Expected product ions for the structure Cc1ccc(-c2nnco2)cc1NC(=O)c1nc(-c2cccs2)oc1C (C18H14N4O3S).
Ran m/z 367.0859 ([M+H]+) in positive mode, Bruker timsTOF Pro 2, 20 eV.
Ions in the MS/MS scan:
192.0119 100 C9H6NO2S+
367.0866 18 C18H15N4O3S+
339.0907 17 C17H15N4O2S+
194.0089 6
Ion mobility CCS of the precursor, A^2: 191.9
